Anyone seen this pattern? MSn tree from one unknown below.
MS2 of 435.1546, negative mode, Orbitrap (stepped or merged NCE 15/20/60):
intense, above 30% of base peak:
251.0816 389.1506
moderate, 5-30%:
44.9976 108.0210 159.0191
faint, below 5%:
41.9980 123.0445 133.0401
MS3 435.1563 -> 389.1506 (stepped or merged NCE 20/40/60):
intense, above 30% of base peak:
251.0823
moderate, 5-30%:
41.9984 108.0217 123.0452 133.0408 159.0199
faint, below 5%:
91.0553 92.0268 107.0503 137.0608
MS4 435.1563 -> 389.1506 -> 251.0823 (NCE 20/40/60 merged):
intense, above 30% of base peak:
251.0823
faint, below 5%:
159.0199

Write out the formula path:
C24H23N2O6- -(CH2O2)-> C23H21N2O4- -(C8H10O2)-> C15H11N2O2-
Question: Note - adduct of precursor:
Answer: [M+HCOO]-
Question: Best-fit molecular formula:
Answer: C23H22N2O4
Question: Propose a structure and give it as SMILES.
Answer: COc1cccc(OC)c1C(=O)Nc1cccc(NC(=O)c2ccccc2C)c1
